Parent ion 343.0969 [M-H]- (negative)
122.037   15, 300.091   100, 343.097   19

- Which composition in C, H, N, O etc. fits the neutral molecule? C17H17ClN4O2
- Give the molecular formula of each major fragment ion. 300.091 C16H15ClN3O-, 122.037 C5H4N3O-
- Structure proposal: O=C(N)c1nccnc1C(=O)NC1CCCC1c1ccc(Cl)cc1
- Which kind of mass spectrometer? Bruker timsTOF Pro 2
- CE: 20 eV
- CCS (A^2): 179.9
